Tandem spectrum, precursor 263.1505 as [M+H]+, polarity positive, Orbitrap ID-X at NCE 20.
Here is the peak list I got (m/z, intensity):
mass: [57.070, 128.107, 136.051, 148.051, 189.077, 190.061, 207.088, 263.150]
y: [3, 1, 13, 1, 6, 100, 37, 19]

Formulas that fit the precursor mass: C13H18N4O2 (+0.9 ppm), C13H26OS2 (+2.7 ppm), C10H19FN4O3 (-3.4 ppm), C8H19ClN8 (+4.2 ppm). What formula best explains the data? C13H18N4O2. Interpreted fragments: 207.088 C9H11N4O2+; 190.061 C9H8N3O2+; 189.077 C9H9N4O+; 136.051 C6H6N3O+. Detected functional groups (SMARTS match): amide; pyridine. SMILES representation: CC(C)(C)NC(=O)CCn1nc2ccccn2c1=O.
